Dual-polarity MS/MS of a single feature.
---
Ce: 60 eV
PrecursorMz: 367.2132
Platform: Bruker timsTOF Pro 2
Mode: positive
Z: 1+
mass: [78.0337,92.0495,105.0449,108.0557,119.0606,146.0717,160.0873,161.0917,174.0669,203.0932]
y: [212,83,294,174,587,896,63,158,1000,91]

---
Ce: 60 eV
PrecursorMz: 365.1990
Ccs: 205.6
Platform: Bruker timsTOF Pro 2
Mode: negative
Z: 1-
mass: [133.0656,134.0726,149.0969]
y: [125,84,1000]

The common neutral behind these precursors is 366.2059 from 367.2132 as [M+H]+; 366.2063 from 365.1990 as [M-H]-.
Q: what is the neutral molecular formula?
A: C21H26N4O2
Q: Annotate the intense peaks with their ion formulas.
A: from the [M+H]+ precursor, 203.0932 C10H11N4O+; 174.0669 C9H8N3O+; 146.0717 C8H8N3+
Q: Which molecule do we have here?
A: N-[2-(4-tert-butylphenoxy)ethyl]-2,7-dimethylpyrazolo[1,5-a]pyrimidine-6-carboxamide
Q: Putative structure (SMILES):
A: Cc1cc2ncc(C(=O)NCCOc3ccc(C(C)(C)C)cc3)c(C)n2n1
